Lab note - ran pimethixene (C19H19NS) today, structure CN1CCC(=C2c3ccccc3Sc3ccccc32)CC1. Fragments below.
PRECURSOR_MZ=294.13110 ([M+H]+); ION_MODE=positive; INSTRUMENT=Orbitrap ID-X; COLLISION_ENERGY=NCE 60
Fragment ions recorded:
#Ion m/z	RelativeIntensity [%]
44.04926	12
58.06480	6
70.06475	7
82.06474	63
96.08039	88
97.08825	17
165.06972	6
178.07773	5
197.04189	100
210.04993	8
221.04205	6
223.05771	6
